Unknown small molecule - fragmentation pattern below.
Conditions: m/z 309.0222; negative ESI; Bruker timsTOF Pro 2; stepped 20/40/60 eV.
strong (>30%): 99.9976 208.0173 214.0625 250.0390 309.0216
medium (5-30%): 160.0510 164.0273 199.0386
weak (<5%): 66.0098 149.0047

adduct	[M-H]-
precursor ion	C12H10ClN4O2S-
formula	C12H11ClN4O2S
rdbe	9
groups	amide, benzene ring, aryl chloride
smiles	CC(NC(=O)c1ccccc1Cl)C(=O)Nc1nncs1
